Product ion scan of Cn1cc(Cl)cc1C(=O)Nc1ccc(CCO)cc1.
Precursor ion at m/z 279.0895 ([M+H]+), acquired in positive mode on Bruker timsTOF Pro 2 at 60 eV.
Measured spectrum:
(72.9846,0.11)|(77.0392,0.30)|(78.0346,0.45)|(79.0424,0.30)|(79.0547,0.06)|(80.0501,0.20)|(81.0579,0.25)|(87.0004,1.00)|(91.0553,0.11)|(103.0549,0.04)|(106.0658,0.30)|(111.9953,0.07)|(114.0109,0.70)|(116.0269,0.03)|(142.0061,0.67)
